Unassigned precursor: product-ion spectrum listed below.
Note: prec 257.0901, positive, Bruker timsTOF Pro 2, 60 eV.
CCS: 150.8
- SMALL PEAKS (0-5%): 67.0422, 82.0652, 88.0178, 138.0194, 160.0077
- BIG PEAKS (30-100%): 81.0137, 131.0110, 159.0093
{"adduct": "[M+H]+", "neutral_mass": "256.0823", "precursor_ion": "C12H12F3N2O+", "fragments": "131.0110 C6H2F3+; 82.0652 C5H8N+", "formula": "C12H11F3N2O", "rdbe": "7", "groups": "amide; nitrile; benzene ring; aryl fluoride", "smiles": "CCC(CC#N)NC(=O)c1cc(F)c(F)cc1F"}
